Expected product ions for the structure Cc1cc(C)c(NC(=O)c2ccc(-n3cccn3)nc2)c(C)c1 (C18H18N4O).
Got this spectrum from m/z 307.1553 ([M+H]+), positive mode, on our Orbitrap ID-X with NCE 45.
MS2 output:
**> 30 %** 172.0504 [C9H6N3O+]
**5–30 %** 307.1551 [C18H19N4O+]	119.0854 [C9H11+]	146.0711 [C8H8N3+]
**≤ 5 %** 134.0963 [C9H12N+]	144.0556 [C8H6N3+]	239.1178 [C15H15N2O+]	117.0572 [C8H7N+]	91.0541	145.0634 [C8H7N3+]	221.1074 [C15H13N2+]	289.1447 [C18H17N4+]	118.0650 [C8H8N+]
